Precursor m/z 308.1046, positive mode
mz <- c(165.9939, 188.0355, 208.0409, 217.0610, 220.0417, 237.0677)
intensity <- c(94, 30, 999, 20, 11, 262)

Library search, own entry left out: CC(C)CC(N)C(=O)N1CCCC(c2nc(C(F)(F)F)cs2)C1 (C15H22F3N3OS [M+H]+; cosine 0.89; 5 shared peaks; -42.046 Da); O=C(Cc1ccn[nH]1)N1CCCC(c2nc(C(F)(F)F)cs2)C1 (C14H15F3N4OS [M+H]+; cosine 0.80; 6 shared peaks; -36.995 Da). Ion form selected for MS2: [M+H]+. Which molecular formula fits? C12H16F3N3OS. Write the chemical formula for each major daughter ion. 237.0677 C9H12F3N2S+, 208.0409 C8H9F3NS+, 165.9939 C5H3F3NS+. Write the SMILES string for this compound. CC(N)C(=O)N1CCCC(c2nc(C(F)(F)F)cs2)C1. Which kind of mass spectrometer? Bruker timsTOF Pro 2. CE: 40 eV. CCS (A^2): 159.7.
